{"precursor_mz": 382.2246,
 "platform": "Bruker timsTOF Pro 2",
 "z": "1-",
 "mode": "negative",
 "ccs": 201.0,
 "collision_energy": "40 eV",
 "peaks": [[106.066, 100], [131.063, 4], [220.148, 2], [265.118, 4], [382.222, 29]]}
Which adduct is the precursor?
[M-H]-
Molecular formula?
C21H29N5O2
Enter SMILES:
Cn1cc(C2C(CNC(=O)c3cc[nH]c3C3CC3)CC(=O)N2C(C)(C)C)cn1
